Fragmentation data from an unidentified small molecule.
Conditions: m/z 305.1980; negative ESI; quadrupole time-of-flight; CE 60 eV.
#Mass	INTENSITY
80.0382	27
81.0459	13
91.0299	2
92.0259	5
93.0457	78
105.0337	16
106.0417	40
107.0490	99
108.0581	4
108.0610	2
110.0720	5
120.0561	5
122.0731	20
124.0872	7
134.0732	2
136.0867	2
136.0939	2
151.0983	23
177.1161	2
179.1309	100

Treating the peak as [M-H]- leaves a neutral of 305.1980 + 1.0073 = 306.2053 Da.
Mass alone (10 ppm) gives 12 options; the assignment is C16H26N4O2, error -1.0 ppm, RDBE 6.
Proposed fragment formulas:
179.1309 C9H15N4-, loss of C7H10O2
151.0983 C7H11N4-, loss of C9H14O2
122.0731 C6H8N3-, loss of C10H17NO2
107.0490 C7H7O-, loss of C9H18N4O
106.0417 C5H4N3-, loss of C11H21NO2
93.0457 C5H5N2-, loss of C11H20N2O2
80.0382 C4H4N2-, loss of C12H21N2O2
Candidate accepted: CCN1CCN(C(=O)C2(O)CCCCC2)CC1c1ncc[nH]1, C16H26N4O2.
Chiral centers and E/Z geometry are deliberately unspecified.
